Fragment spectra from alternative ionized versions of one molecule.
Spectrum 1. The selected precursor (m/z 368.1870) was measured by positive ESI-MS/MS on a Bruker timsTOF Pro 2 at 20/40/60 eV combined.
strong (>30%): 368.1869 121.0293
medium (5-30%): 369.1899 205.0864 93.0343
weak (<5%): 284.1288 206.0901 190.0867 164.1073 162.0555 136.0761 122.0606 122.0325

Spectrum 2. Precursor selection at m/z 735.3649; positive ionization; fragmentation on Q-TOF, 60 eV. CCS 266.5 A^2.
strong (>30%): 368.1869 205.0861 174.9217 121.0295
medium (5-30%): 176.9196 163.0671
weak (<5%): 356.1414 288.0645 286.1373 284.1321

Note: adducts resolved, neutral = 367.1797 from 368.1870 as [M+H]+, 367.1788 from 735.3649 as [2M+H]+.
Question: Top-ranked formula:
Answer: C22H25NO4
Question: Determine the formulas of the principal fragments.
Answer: from the [M+H]+ precursor, 205.0864 C12H13O3+, 164.1073 C10H14NO+, 121.0293 C7H5O2+, 93.0343 C6H5O+
Question: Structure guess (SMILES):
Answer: CC1CCN(C(=O)c2ccc(OC3CCOCC3)cc2)c2c(O)cccc21
